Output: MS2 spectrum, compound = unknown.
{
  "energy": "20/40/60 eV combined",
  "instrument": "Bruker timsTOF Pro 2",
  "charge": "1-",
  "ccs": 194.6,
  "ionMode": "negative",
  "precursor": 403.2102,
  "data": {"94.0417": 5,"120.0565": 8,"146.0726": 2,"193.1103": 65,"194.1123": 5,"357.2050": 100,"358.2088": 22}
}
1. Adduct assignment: [M+HCOO]-
2. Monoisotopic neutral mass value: 358.2117
3. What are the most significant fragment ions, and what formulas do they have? 357.2050 C18H25N6O2-, 193.1103 C9H13N4O-, 120.0565 C6H6N3-, 94.0417 C4H4N3-
4. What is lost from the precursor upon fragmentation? CH2O2 (formic acid from the adduct) to 357.2050
5. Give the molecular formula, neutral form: C18H26N6O2
6. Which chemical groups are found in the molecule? amide, pyrazole, pyrimidine
7. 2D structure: Cc1nn(C)c(C)c1CCC(=O)NC1CCOCC1Nc1ccncn1
